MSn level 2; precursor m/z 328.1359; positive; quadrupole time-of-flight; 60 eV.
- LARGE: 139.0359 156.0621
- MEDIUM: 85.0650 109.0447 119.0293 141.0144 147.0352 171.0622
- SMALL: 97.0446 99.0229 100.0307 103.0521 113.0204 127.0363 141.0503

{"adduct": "[M+H]+", "candidate_formulas": "C16H19F2NO4 (+1.3 ppm), C10H21N3O9 (+2.6 ppm), C11H23ClFN5OS (-2.9 ppm), C16H20ClF2N3 (-8.4 ppm); 46 CHNOPSFCl formulas within 10 ppm", "formula": "C16H19F2NO4", "fragments": "171.0622 C9H9F2O+, 156.0621 C8H8F2N+, 139.0359 C8H5F2+, 119.0293 C8H4F+, 109.0447 C7H6F+", "smiles": "Fc1ccc(F)cc1C(C)(NC(=O)C1CCOCC1)C(=O)OC"}
